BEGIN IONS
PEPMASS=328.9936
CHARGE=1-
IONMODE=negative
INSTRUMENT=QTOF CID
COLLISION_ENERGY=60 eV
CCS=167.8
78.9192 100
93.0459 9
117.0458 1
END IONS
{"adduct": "[M-H]-", "formula": "C15H11BrN2O2", "fragments": "93.0459 C5H5N2-, 78.9192 Br-", "groups": "amide; benzene ring; pyridine; aryl bromide", "smiles": "O=C(Nc1ccncc1)C1=Cc2cc(Br)ccc2OC1"}
